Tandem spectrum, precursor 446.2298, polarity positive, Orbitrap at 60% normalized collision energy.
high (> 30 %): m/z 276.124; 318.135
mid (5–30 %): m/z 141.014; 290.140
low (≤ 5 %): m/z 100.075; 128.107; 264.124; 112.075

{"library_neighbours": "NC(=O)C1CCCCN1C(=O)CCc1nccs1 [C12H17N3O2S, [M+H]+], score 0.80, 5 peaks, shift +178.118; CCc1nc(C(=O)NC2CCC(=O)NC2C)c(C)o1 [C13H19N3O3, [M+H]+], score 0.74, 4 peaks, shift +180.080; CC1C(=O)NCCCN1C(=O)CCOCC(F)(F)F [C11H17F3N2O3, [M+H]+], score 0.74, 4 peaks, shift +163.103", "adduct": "[M+H]+", "formula": "C24H27N7O2", "fragments": "318.135 C18H16N5O+, 290.140 C17H16N5+, 276.124 C16H14N5+", "smiles": "C(Cc1nnc2c3cc(-c4cc(C)ccc4C)nn3ccn12)C(=O)N1CCC(C(N)=O)CC1"}
